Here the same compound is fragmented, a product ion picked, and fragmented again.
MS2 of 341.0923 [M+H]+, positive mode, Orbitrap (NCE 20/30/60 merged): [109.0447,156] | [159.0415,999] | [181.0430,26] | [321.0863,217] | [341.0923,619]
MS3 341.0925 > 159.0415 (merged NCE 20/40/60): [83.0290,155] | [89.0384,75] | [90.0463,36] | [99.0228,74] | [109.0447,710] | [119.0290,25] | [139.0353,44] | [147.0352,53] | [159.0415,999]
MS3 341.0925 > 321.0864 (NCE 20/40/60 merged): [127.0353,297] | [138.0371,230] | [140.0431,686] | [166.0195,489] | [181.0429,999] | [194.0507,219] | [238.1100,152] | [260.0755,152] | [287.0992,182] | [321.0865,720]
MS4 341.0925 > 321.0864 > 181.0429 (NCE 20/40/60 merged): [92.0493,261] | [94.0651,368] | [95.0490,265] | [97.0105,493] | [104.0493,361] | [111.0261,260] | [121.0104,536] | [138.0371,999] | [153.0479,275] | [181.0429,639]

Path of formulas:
C16H16F3N2OS+ -(C8H10N2OS)-> C8H6F3+
C16H16F3N2OS+ -(FH)-> C16H15F2N2OS+ -(C8H6F2)-> C8H9N2OS+
Formula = C16H15F3N2OS
Smiles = C1CCc2c(SCc3ccc(C(F)(F)F)cc3)nc(=O)[nH]c2C1
